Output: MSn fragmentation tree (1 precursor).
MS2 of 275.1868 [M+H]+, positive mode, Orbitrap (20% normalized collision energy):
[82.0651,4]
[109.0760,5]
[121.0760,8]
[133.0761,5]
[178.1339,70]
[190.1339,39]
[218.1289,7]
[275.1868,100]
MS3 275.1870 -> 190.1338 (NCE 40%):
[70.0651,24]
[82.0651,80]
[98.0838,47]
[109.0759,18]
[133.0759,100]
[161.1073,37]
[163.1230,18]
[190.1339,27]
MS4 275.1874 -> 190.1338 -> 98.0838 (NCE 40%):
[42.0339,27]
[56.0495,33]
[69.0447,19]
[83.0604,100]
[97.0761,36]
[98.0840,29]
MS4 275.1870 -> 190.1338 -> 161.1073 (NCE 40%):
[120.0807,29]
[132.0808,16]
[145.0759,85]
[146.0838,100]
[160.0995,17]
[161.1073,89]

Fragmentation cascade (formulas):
C15H23N4O+ -(C4H7NO)-> C11H16N3+ -(C6H6N)-> C5H10N2+
C15H23N4O+ -(C4H7NO)-> C11H16N3+ -(CH3N)-> C10H13N2+
1. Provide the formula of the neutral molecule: C15H22N4O
2. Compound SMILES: c1(N2CCN(C)CC2)ncccc1CNC(=O)C1CC1
